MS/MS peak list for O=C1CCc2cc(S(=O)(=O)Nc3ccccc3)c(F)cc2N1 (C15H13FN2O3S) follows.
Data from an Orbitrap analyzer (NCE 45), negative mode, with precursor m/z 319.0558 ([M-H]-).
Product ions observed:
299.0491 (11, C15H11N2O3S-), 251.0819 (100), 235.0871 (20), 233.0715 (8), 207.0557 (18), 193.0764 (11), 92.0501 (21, C6H6N-), 91.0423 (11, C6H5N-)
